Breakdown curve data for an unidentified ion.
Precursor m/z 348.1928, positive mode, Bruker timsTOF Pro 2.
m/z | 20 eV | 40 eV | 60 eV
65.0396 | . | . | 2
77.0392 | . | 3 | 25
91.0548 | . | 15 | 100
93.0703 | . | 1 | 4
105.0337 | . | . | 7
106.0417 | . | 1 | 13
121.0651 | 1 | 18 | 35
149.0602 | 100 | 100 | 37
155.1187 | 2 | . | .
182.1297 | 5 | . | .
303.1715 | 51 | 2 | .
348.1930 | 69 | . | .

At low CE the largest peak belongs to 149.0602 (C9H9O2+); by high CE, 91.0548 (C7H7+) is largest.
adduct	[M+H]+
fragments	303.1715 C17H23N2O3+; 149.0602 C9H9O2+; 121.0651 C8H9O+; 91.0548 C7H7+; 77.0392 C6H5+
formula	C18H25N3O4
smiles	COc1cc(C(=O)N2CCN(C3(C(N)=O)CCOC3)CC2)ccc1C
